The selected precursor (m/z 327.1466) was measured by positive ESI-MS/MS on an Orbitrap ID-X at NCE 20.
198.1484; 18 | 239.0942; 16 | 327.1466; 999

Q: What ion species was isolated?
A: [M+H]+
Q: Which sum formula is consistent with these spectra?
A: C16H23ClN2O3
Q: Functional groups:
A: tertiary amine, pyridine, piperidine, aryl chloride
Q: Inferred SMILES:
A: Clc1cnccc1OCC1CCN(CC2COCCO2)CC1
Q: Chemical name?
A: 3-chloro-4-({1-[(1,4-dioxan-2-yl)methyl]piperidin-4-yl}methoxy)pyridine
